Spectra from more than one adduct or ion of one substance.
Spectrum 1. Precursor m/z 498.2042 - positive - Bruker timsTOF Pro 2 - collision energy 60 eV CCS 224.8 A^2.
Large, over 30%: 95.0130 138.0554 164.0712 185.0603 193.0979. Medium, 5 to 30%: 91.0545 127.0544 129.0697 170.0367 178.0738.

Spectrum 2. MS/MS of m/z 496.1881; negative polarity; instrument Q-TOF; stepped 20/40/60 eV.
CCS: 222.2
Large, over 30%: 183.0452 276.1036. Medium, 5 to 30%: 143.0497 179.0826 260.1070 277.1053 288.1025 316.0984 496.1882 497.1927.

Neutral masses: 497.1969 from 498.2042 as [M+H]+; 497.1954 from 496.1881 as [M-H]-.
What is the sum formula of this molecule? C29H27N3O5. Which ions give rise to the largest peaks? from the [M+H]+ precursor, 193.0979 C10H13N2O2+; 185.0603 C12H9O2+; 164.0712 C9H10NO2+; 138.0554 C7H8NO2+; 95.0130 C5H3O2+. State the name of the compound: N-benzyl-3-{2-[4-(furan-2-carbonyl)piperazin-1-yl]-2-oxoethoxy}naphthalene-2-carboxamide. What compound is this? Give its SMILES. O=C(NCc1ccccc1)c1cc2ccccc2cc1OCC(=O)N1CCN(C(=O)c2ccco2)CC1.
